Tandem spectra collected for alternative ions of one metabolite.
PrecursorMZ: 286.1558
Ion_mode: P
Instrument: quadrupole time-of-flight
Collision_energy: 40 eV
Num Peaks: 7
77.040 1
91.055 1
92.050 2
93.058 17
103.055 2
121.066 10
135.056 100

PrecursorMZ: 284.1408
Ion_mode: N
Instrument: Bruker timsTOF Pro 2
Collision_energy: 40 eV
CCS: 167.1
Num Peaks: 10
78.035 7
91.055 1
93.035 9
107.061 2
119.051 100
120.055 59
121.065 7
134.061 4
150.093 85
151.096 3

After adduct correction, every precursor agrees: 285.1485 from 286.1558 as [M+H]+, 285.1481 from 284.1408 as [M-H]-.
formula: C16H19N3O2
fragments: from the [M-H]- precursor, 150.093 C9H12NO-; 120.055 C6H6N3-; 119.051 C8H7O-; 93.035 C6H5O-; 78.035 C5H4N-
name: 1-[1-(3-hydroxyphenyl)ethyl]-1-methyl-3-[(pyridin-3-yl)methyl]urea
smiles: CC(c1cccc(O)c1)N(C)C(=O)NCc1cccnc1
